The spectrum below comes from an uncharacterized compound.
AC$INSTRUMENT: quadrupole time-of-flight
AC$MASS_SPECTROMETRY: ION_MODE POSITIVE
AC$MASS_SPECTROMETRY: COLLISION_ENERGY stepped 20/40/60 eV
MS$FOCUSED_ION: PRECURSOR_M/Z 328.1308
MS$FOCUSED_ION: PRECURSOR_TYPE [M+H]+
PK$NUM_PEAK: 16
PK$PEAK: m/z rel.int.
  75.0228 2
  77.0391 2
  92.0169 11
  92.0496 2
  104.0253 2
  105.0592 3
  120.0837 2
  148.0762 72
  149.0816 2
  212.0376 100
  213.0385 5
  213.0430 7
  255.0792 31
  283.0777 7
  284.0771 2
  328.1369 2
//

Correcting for [M+H]+, the parent compound comes out at 328.1308 - 1.0073 = 327.1235 Da.
Elemental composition C14H21N3O4S (-5.4 ppm, RDBE 6), picked from 49 formulas within 10 ppm.
Fragment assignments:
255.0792 C11H15N2O3S+, loss of C3H7NO
212.0376 C9H10NO3S+, loss of C5H12N2O
148.0762 C9H10NO+, loss of C5H12N2O3S
92.0169 C2H6NOS+, loss of C12H16N2O3
Compound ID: 2-{[4-(dimethylsulfamoyl)phenyl]formamido}-N-ethylpropanamide; molecular formula C14H21N3O4S; SMILES CCNC(=O)C(C)NC(=O)c1ccc(S(=O)(=O)N(C)C)cc1
